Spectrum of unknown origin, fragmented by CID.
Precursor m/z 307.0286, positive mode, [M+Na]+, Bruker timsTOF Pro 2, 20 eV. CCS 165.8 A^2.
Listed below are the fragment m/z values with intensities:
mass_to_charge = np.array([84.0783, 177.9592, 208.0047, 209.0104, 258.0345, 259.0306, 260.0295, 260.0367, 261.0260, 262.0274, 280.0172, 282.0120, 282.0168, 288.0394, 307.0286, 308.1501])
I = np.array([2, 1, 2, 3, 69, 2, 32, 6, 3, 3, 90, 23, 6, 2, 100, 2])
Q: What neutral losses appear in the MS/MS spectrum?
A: CHN (hydrogen cyanide) to 280.0172
Q: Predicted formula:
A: C12H13ClN2O2S
Q: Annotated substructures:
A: nitrile; sulfonamide; benzene ring; aryl chloride
Q: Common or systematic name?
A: 2-chloro-N-(1-cyanocyclobutyl)-N-methylbenzene-1-sulfonamide
Q: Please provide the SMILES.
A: CN(C1(C#N)CCC1)S(=O)(=O)c1ccccc1Cl
